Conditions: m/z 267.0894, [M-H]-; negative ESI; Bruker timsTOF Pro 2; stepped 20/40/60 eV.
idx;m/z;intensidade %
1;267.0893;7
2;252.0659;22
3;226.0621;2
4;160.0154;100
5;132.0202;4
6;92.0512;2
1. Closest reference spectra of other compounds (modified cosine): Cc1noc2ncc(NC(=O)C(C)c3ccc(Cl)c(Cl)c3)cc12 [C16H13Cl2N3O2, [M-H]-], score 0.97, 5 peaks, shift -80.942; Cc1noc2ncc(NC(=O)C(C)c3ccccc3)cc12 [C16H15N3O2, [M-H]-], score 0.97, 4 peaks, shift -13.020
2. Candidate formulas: C9H15F3N4S (-1.0 ppm), C14H12N4O2 (+2.4 ppm), C10H17FO7 (+3.2 ppm), C9H13ClN8 (+5.6 ppm); 21 CHNOPSFCl formulas within 10 ppm
3. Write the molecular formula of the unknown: C14H12N4O2
4. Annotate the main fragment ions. 252.0659 C13H8N4O2-, 160.0154 C7H2N3O2-, 132.0202 C6H2N3O-
5. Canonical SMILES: Cc1noc2ncc(NC(=O)Cc3cccnc3)cc12
